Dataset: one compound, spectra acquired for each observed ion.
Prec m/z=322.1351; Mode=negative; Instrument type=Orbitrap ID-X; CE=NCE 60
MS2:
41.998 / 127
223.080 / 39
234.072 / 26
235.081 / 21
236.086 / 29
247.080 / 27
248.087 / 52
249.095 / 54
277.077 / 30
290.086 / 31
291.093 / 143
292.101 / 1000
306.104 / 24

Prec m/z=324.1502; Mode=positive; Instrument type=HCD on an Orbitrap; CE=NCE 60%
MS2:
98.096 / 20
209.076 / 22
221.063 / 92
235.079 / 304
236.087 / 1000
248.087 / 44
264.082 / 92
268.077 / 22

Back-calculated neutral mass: 323.1424 from 322.1351 as [M-H]-; 323.1429 from 324.1502 as [M+H]+.
Q: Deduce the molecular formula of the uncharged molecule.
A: C19H18FN3O
Q: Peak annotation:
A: from the [M+H]+ precursor, 264.082 C17H11FNO+, 248.087 C17H11FN+, 236.087 C16H11FN+, 235.079 C16H10FN+, 221.063 C15H8FN+
Q: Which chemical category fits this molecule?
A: Organoheterocyclic compounds > Indoles and derivatives > Indoles
Q: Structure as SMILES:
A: CNCc1ccc(-c2[nH]c3cc(F)cc4c3c2CCNC4=O)cc1
Q: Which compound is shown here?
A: Rucaparib
